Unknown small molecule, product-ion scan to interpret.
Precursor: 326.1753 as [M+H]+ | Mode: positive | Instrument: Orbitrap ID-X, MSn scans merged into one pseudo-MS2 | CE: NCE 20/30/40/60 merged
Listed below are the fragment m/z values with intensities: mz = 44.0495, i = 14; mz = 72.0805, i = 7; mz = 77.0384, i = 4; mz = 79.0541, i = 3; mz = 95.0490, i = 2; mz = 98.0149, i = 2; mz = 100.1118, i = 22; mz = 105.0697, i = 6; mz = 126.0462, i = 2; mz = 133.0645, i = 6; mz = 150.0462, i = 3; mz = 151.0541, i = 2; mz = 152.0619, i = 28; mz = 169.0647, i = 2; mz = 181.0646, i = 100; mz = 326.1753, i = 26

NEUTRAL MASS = 325.1678
PRECURSOR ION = C20H24NO3+
DIAGNOSTIC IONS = 77.0384 = phenyl
FORMULA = C20H23NO3
SMILES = C1(C(=O)OCCN(CC)CC)c2ccccc2Oc2ccccc21
